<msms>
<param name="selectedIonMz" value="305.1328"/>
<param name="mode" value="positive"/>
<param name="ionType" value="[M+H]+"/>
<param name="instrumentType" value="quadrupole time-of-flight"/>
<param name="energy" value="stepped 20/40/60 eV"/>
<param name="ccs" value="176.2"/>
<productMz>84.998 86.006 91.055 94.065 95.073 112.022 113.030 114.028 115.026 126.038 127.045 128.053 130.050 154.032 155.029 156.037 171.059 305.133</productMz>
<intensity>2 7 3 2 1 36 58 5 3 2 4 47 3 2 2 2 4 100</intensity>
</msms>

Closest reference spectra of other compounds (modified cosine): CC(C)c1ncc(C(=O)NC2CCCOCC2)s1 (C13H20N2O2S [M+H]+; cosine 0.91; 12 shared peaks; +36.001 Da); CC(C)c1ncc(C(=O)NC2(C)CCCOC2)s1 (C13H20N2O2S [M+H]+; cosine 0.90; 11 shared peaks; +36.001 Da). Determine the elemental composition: C16H20N2O2S. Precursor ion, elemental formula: C16H21N2O2S+. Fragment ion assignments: 128.053 C6H10NS+, 127.045 C6H9NS+, 113.030 C5H7NS+, 112.022 C5H6NS+, 86.006 C3H4NS+. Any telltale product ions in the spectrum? 91.055 = benzyl/tropylium. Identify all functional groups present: amide; alcohol; benzene ring; thiazole. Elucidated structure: CC(C)c1ncc(C(=O)NC(CO)Cc2ccccc2)s1.
